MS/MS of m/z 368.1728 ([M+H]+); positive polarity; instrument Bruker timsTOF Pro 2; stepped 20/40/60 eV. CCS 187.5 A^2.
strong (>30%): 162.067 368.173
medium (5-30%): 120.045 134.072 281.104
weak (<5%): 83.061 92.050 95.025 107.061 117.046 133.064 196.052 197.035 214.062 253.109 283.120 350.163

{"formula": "C19H21N5O3", "smiles": "Nc1nc(C2CC2)ncc1C(=O)Nc1cccc(C(=O)N2CCOCC2)c1"}
